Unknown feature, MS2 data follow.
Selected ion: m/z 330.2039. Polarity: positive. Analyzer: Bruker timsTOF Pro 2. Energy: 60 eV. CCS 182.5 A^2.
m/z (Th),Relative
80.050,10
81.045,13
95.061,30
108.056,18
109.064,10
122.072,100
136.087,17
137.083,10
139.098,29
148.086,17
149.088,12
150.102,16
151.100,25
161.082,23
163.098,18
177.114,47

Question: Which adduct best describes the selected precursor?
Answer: [M+H]+
Question: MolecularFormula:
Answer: C16H23N7O
Question: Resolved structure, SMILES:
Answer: CN(C)c1nccc(NCC2CCC(c3nc(C4CC4)n[nH]3)O2)n1
